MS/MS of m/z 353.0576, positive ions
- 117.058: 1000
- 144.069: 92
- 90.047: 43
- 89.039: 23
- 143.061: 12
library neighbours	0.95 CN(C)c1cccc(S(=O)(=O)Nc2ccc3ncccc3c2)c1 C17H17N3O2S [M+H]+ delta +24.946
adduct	[M+H]+
formula	C16H11F3N2O2S
precursor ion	C16H12F3N2O2S+
groups	aniline nitrogen, sulfonamide, benzene ring, pyridine, trifluoromethyl
smiles	O=S(=O)(Nc1ccc2ncccc2c1)c1cccc(C(F)(F)F)c1
name	N-(quinolin-6-yl)-3-(trifluoromethyl)benzene-1-sulfonamide
instrument	Bruker timsTOF Pro 2
collision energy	60 eV
ccs	177.3
